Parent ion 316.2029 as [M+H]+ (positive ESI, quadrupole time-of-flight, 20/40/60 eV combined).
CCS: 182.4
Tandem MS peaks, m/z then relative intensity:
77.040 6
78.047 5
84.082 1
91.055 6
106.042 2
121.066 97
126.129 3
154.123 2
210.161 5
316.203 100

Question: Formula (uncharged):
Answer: C18H25N3O2
Question: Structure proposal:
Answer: CCCN1CCCC(c2nc(Cc3ccc(OC)cc3)no2)C1
